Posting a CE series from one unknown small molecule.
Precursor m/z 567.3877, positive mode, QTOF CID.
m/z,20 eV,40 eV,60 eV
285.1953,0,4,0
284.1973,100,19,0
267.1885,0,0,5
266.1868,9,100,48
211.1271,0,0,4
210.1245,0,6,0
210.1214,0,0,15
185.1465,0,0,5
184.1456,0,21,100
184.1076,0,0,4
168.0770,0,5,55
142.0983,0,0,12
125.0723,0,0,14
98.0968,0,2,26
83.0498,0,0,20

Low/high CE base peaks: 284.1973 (C14H26N3O3+) / 184.1456 (C9H18N3O+).
{"adduct": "[2M+H]+", "formula": "C14H25N3O3", "smiles": "C(C)(C)(O)CC(=O)N1CCC2C(C1)NC(=O)N2C(C)C"}
